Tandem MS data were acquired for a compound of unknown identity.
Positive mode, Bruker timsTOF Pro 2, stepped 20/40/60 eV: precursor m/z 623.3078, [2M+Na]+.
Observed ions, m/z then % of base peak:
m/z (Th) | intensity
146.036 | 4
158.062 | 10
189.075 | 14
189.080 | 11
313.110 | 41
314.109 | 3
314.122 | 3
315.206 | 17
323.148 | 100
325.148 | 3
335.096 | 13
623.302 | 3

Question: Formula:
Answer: C16H20N4O2
Question: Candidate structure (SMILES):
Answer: COc1ncccc1C(=O)N1CCCC(c2cc(C)[nH]n2)C1
